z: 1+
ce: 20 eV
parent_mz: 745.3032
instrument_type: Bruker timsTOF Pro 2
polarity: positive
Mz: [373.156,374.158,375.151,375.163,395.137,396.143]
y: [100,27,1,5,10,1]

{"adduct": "[2M+H]+", "formula": "C23H20N2O3"}
